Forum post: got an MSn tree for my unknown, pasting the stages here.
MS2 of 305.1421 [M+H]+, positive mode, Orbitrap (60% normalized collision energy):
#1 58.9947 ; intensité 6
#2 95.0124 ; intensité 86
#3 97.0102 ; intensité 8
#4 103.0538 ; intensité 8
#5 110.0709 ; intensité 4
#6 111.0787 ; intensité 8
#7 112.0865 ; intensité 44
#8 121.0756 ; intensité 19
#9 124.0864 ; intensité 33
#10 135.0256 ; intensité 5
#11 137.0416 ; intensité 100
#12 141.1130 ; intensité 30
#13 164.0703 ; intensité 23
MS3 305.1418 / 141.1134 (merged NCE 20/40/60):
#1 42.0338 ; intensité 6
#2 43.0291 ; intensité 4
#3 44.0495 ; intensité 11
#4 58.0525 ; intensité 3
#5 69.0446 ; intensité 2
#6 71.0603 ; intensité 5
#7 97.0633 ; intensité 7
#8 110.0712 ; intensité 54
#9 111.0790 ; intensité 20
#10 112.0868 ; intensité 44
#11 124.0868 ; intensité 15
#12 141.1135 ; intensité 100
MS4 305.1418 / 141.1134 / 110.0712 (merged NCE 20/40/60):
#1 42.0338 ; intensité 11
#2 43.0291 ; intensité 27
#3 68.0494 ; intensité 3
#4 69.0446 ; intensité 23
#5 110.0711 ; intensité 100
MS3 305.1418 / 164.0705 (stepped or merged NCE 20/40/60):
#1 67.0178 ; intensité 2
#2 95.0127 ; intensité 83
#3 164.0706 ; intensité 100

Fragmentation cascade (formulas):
C15H21N4OS+, minus C9H8OS gives C6H13N4+, minus CH5N gives C5H8N3+
C15H21N4OS+, minus C8H13S gives C7H8N4O+
1. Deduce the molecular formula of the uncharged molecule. C15H20N4OS
2. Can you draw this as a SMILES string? CC(CNC(=O)C1CCCc2sccc21)c1nncn1C
